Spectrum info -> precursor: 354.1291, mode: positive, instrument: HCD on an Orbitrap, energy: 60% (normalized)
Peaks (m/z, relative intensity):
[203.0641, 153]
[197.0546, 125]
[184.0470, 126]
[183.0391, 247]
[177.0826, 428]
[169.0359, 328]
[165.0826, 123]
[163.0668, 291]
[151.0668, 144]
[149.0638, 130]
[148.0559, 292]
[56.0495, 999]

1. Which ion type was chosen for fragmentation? [M+H]+
2. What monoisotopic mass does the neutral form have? 353.1209
3. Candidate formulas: C14H14F3N7O (+1.8 ppm), C16H20FN3O3S (+2.5 ppm), C21H17F2NO2 (-2.6 ppm), C13H25Cl2N5S (+3.0 ppm); 38 CHNOPSFCl formulas within 5 ppm
4. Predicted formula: C16H20FN3O3S
5. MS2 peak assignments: 177.0826 C10H10FN2+, 169.0359 C8H8FNS+, 163.0668 C9H8FN2+, 148.0559 C9H7FN+, 56.0495 C3H6N+
6. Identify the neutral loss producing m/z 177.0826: C6H11NO3S
7. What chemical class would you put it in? Organoheterocyclic compounds > Thiazinanes > Thiomorpholines
8. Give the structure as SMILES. CC(=O)NCC1CN(c2ccc(N3CCSCC3)c(F)c2)C(=O)O1
9. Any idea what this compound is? Sutezolid
